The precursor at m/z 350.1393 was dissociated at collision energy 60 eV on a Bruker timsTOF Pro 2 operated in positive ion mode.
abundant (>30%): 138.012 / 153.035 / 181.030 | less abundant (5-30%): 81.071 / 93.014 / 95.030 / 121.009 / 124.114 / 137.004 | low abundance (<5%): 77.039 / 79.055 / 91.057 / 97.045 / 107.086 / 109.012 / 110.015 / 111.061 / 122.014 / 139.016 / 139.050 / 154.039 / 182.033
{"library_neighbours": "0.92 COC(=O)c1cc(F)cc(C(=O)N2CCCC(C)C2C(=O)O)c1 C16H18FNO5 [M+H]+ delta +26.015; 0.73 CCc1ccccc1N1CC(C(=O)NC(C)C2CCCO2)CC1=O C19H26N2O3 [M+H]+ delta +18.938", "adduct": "[M+H]+", "candidate_formulas": "C10H24FN3O7S (+0.4 ppm), C18H20FNO5 (-1.5 ppm), C12H22F3NO7 (-8.1 ppm); 70 CHNOPSFCl formulas within 10 ppm", "formula": "C18H20FNO5", "fragments": "181.030 C9H6FO3+, 153.035 C8H6FO2+, 138.012 C7H3FO2+", "rdbe": "9", "smiles": "COC(=O)c1cc(F)cc(C(=O)N2C(C(=O)O)CC3CCCCC32)c1"}
